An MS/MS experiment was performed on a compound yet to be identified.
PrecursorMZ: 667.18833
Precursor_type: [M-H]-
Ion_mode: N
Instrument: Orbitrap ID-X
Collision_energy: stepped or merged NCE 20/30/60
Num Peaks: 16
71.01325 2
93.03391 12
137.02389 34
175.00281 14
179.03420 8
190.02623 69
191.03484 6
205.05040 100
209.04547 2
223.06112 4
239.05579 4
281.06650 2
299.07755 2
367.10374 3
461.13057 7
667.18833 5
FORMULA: C30H36O17
NAME: Tenuifoliside B
SMILES: COc1cc(C=CC(=O)OC2C(O)C(CO)OC2(CO)OC2OC(COC(=O)c3ccc(O)cc3)C(O)C(O)C2O)cc(OC)c1O
REPORTED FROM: Polygala tenuifolia, Polygala sibirica, Polygala japonica
